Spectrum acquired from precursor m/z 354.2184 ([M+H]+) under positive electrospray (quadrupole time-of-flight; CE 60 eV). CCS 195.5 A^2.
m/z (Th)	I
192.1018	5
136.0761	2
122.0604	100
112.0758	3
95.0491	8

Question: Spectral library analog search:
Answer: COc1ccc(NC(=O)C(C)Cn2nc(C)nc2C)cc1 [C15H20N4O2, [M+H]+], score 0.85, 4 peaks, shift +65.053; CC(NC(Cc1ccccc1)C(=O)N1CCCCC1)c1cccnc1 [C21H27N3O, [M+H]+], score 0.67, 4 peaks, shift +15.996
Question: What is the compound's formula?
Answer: C21H27N3O2
Question: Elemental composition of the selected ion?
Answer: C21H28N3O2+
Question: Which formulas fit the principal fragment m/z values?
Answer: 192.1018 C11H14NO2+, 122.0604 C7H8NO+, 95.0491 C6H7O+
Question: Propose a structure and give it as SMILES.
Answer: COc1ccc(NC(=O)CCCN2CCN(c3ccccc3)CC2)cc1
